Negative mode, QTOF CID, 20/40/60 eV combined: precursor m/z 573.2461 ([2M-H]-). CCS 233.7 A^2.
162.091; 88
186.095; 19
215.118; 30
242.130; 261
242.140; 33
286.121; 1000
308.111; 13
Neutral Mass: 287.1270
Formula: C15H17N3O3
Fragments: 286.121 C15H16N3O3-, 242.130 C14H16N3O-, 162.091 C10H12NO-
Smiles: O=C(O)Cn1cc(NC(=O)c2cccc(C(C)C)c2)cn1
